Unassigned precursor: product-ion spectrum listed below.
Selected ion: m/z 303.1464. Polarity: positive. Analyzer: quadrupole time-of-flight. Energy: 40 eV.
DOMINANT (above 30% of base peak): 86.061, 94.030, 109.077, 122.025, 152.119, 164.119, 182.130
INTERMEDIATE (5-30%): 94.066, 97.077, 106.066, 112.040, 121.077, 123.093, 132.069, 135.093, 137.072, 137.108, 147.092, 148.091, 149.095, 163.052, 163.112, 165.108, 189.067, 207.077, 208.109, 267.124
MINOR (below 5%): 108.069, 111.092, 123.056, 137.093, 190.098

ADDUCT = [M+H]+
FORMULA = C15H18N4O3
GROUPS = amide; pyridine; pyrazole
SMILES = Cc1nn(C)cc1C1OCCC1NC(=O)c1ncccc1O
NAME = N-[(2R,3S)-2-(1,3-dimethyl-1H-pyrazol-4-yl)oxolan-3-yl]-3-hydroxypyridine-2-carboxamide
